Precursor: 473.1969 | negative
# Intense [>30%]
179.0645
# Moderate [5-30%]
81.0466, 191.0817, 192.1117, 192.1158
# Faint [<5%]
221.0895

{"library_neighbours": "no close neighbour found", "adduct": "[M+HCOO]-", "candidate_formulas": "C23H29ClN4O2 (+1.9 ppm), C20H35ClF2O3S (+5.5 ppm), C14H30F2N8OS2 (+8.2 ppm); 127 CHNOPSFCl formulas within 10 ppm", "formula": "C23H29ClN4O2", "groups": "amide; lactam; benzene ring; pyrazole; aryl chloride", "smiles": "CN1C(=O)CCC(C(=O)NCC2(c3cccc(Cl)c3)CCCC2)C1c1cnn(C)c1", "instrument": "Bruker timsTOF Pro 2", "collision_energy": "60 eV", "ccs": "211.1"}
